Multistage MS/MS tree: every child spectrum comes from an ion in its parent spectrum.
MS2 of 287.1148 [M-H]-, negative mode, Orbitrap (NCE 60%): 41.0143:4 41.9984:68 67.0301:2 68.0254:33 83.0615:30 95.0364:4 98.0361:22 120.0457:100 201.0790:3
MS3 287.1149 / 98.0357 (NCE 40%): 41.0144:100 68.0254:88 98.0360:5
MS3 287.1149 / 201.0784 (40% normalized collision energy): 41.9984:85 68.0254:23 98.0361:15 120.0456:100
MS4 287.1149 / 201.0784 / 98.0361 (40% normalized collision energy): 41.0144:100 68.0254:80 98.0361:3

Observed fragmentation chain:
C14H15N4O3-, minus C4H6O2 gives C10H9N4O-
{"formula": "C14H16N4O3", "smiles": "CC(C)n1ncnc1CNC(=O)c1cccc(C(=O)O)c1"}
